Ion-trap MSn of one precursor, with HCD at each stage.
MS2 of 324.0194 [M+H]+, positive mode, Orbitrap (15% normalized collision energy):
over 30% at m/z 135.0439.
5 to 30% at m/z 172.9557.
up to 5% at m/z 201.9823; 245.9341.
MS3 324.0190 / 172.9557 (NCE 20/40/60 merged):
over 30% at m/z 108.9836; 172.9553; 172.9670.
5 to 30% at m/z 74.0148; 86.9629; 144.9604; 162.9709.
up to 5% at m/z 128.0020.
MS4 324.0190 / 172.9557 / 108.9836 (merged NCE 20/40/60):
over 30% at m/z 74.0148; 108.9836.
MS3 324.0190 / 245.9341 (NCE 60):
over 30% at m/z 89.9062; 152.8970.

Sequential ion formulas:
C15H12Cl2NO3+, minus C8H9NO2 gives C7H3Cl2O+, minus CHClO gives C6H2Cl+
1. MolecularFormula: C15H11Cl2NO3
2. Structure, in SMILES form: O=C(NCc1ccc2c(c1)OCO2)c1c(Cl)cccc1Cl
3. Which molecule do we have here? Alda-1
